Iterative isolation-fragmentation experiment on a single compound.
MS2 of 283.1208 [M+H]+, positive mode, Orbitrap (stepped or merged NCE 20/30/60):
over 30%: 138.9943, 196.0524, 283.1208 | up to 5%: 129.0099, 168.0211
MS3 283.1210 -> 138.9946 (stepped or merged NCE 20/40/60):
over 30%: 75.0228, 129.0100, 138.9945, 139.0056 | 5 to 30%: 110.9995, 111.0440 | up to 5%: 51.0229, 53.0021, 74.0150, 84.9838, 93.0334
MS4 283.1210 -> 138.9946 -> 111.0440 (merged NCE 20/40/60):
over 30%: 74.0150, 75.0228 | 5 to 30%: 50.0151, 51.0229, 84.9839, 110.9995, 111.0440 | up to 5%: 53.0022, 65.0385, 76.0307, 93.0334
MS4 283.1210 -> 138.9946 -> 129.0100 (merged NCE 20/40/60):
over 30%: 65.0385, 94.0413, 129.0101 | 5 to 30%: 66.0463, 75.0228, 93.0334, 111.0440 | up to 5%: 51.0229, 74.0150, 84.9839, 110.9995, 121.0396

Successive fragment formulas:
C14H20ClN2O2+ -(C7H16N2O)-> C7H4ClO+
- Suggest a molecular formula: C14H19ClN2O2
- What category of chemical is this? Benzenoids > Benzene and substituted derivatives > Benzoic acids and derivatives
- Elucidated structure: C(CCNC(=O)c1ccc(Cl)cc1)N1CCOCC1
- Annotated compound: Eprobemide
